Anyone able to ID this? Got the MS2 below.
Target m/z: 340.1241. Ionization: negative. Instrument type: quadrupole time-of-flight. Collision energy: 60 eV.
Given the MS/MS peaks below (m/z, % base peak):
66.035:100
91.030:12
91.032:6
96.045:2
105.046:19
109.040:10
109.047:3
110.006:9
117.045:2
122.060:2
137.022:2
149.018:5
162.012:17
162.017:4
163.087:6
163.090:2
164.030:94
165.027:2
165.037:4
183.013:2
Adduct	[M-H]-
Formula	C17H19N5OS
Smiles	Cc1cc2c(N3CCC(NC(=O)c4ccc[nH]4)CC3)ncnc2s1
Name	N-(1-{6-methylthieno[2,3-d]pyrimidin-4-yl}piperidin-4-yl)-1H-pyrrole-2-carboxamide
